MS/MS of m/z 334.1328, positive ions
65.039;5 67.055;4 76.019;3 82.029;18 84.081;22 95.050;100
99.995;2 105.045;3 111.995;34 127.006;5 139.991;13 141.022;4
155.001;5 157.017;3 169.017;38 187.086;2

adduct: [M+H]+
formula: C17H20ClN3O2
fragments: 169.017 C7H6ClN2O+, 111.995 C5H3ClN+, 95.050 C6H7O+, 84.081 C5H10N+, 82.029 C4H4NO+
rdbe: 9
smiles: Cc1ccoc1CNc1ncc(C(=O)N2CCCCC2)cc1Cl
instrument: Bruker timsTOF Pro 2
collision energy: 60 eV
ccs: 183.8
